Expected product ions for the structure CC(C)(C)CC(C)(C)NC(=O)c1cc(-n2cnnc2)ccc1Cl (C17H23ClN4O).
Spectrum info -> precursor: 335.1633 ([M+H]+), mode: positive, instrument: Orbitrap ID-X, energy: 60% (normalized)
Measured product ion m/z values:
m/z	Intensität %	Zuordnung
126.0103	2	C6H5ClN+
132.0443	2
153.0212	7
178.0166	16	C8H5ClN3+
179.0006	4
180.0322	4	C8H7ClN3+
196.0271	11
223.0381	100	C9H8ClN4O+
